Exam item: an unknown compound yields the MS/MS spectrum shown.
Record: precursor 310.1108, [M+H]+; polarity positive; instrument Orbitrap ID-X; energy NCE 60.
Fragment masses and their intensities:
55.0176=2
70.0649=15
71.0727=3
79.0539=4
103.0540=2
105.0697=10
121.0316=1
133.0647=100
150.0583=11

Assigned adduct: [M+H]+. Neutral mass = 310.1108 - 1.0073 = 309.1035 Da.
Of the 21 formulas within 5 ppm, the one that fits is C15H19NO4S (+0.1 ppm, RDBE 7).
Top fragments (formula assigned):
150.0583 C5H12NO2S+, loss of C10H8O2
133.0647 C9H9O+, loss of C6H11NO3S
105.0697 C8H9+, loss of C7H11NO4S
79.0539 C6H7+, loss of C9H13NO4S
71.0727 C4H9N+, loss of C11H11O4S
70.0649 C4H8N+, loss of C11H12O4S; pyrrolinium (proline/pyrrolidine immonium)
Substructure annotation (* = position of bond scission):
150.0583 *N1CCC(S(C)(=O)=O)C1
133.0647 *Cc1ccc2c(c1)CCO2
71.0727 *C1CCN(*)C1
70.0649 *C1CCN(*)C1
Solution: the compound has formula C15H19NO4S and SMILES CS(=O)(=O)C1CCN(C(=O)Cc2ccc3c(c2)CCO3)C1.
